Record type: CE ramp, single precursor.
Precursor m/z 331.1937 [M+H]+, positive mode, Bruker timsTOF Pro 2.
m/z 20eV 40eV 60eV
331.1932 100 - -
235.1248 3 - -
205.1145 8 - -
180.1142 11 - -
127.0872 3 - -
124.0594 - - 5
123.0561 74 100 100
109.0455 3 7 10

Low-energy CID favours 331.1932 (C18H24FN4O+), whereas high-energy CID favours 123.0561 (C6H7N2O+).
- what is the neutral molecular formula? C18H23FN4O
- Propose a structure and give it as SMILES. Cc1c(C(=O)N2CCCN(Cc3ccc(F)cc3)CC2)cnn1C
